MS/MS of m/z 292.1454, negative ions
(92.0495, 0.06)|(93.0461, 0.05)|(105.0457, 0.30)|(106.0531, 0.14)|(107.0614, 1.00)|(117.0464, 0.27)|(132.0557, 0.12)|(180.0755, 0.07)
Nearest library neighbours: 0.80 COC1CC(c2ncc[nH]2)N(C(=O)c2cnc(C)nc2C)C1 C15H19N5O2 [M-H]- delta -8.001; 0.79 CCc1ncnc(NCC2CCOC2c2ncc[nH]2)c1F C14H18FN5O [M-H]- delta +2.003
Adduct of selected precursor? [M-H]-
Formulas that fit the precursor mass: C10H21ClFN7 (-1.4 ppm), C15H20FN3O2 (-4.4 ppm), C11H24N3O4P (+7.6 ppm), C12H21F2N3O3 (-8.3 ppm); 15 CHNOPSFCl formulas within 10 ppm
Neutral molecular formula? C15H20FN3O2
MS2 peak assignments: 132.0557 C7H6N3-; 117.0464 C7H5N2-; 107.0614 C6H7N2-; 106.0531 C6H6N2-; 105.0457 C6H5N2-; 93.0461 C5H5N2-; 92.0495 C6H6N-
Annotation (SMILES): COC1CC(c2ncc[nH]2)N(C(=O)C(F)=C2CCCC2)C1
Instrument: Bruker timsTOF Pro 2
Collision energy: 60 eV
Collision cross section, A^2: 164.9
